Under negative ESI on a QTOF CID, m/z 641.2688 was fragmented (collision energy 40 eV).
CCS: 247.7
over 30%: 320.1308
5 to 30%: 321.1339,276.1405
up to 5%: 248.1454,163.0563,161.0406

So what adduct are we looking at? [2M-H]-
Formula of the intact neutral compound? C17H20FNO4
Structure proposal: O=C(O)CN(C(=O)C1CC1c1cccc(F)c1)C1CCOCC1
